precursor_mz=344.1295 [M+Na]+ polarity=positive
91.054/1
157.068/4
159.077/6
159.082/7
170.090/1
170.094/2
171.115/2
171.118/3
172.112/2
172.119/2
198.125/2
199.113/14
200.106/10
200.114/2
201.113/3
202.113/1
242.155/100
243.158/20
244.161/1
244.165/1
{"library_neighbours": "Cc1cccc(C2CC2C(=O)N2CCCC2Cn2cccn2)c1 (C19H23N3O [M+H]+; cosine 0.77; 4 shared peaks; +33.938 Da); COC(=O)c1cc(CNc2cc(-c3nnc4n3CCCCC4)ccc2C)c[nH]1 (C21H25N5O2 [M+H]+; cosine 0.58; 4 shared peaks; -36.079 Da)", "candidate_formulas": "C17H23NO3S (+1.3 ppm), C10H17F6N5 (+4.6 ppm), C15H22F3NOS (+8.9 ppm), C14H27NO3S2 (-9.2 ppm); 34 CHNOPSFCl formulas within 10 ppm", "formula": "C17H23NO3S", "rdbe": "7", "smiles": "Cc1ccc(C(=O)N(CCS(C)(=O)=O)C2CC2)c2c1CCC2", "instrument": "Bruker timsTOF Pro 2", "collision_energy": "40 eV", "ccs": "182.6"}
